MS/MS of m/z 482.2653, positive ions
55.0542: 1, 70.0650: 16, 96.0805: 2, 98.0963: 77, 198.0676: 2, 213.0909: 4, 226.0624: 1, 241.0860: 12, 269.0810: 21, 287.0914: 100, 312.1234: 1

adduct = [M+H]+
neutral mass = 481.2577
formula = C27H35N3O5
precursor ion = C27H36N3O5+
smiles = CCC(=O)N1CCOc2c(cc(-c3cc(OC)cc(OC)c3)cc2C(=O)NC2CCCN(C)C2)C1
instrument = Orbitrap ID-X
collision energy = NCE 60%
